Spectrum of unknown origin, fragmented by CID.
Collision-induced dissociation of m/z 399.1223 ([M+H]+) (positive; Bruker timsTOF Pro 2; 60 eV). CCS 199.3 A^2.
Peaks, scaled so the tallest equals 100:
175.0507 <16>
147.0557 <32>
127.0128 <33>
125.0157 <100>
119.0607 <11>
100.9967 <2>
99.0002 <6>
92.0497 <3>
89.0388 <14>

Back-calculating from [M+H]+, 399.1223 - 1.0073 yields a neutral mass of 398.1150 Da.
186 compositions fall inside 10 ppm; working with C20H19ClN4O3 (+1.1 ppm; RDBE 13).
Key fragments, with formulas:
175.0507 C9H7N2O2+, loss of C11H13ClN2O
147.0557 C8H7N2O+, loss of C12H13ClN2O2
125.0157 C7H6Cl+, loss of C13H14N4O3; chlorobenzyl
119.0607 C7H7N2+, loss of C13H13ClN2O3
89.0388 C7H5+, loss of C13H15ClN4O3
Which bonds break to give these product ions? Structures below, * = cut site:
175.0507 *C(=O)c1ccc2[nH]c(=O)n(C)c2c1
147.0557 *c1ccc2[nH]c(=O)n(C)c2c1
125.0157 *Cc1ccc(Cl)cc1
89.0388 *Cc1ccc(*)cc1
Formula C20H19ClN4O3 - structure Cn1c(=O)[nH]c2ccc(C(=O)N3CCN(Cc4ccc(Cl)cc4)C(=O)C3)cc21.
